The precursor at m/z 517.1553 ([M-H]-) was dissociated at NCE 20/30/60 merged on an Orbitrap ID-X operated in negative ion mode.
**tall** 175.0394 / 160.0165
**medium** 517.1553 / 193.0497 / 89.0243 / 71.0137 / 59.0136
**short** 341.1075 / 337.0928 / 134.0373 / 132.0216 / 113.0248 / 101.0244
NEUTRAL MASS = 518.1636
PRECURSOR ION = C22H29O14-
DIAGNOSTIC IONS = 113.0248 = hexuronic-acid or hexose ring fragment; 59.0136 = acetate or sugar cross-ring ion
FORMULA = C22H30O14
RDBE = 8
NP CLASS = Shikimates and Phenylpropanoids; Phenylpropanoids (C6-C3); Cinnamic acids and derivatives
NAME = Sibiricose A5
SMILES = COc1cc(C=CC(=O)OC2C(O)C(CO)OC2(CO)OC2OC(CO)C(O)C(O)C2O)ccc1O
REPORTED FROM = Polygala tenuifolia, Polygala sibirica and others
